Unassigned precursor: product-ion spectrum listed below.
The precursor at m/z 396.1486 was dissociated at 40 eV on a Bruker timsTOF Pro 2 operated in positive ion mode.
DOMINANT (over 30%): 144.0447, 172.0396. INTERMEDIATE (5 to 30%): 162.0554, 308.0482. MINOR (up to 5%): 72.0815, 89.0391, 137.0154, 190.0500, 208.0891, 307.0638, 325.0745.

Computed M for [M+H]+: 396.1486 - 1.0073 = 395.1413
Elemental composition C22H22ClN3O2 (+3.2 ppm, RDBE 13), picked from 130 formulas within 10 ppm.
Annotated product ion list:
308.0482 C18H11ClNO2+, loss of C4H12N2
172.0396 C10H6NO2+, loss of C12H17ClN2
144.0447 C9H6NO+, loss of C13H17ClN2O
89.0391 C7H5+, loss of C15H18ClN3O2
Possible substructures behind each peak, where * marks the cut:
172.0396 *C(=O)c1cc2ccccc2c(=O)[nH]1
144.0447 *c1cc2ccccc2c(=O)[nH]1
These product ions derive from C1CCCN1C(CNC(=O)c1cc2ccccc2c(=O)[nH]1)c1ccccc1Cl, molecular formula C22H22ClN3O2.
Note: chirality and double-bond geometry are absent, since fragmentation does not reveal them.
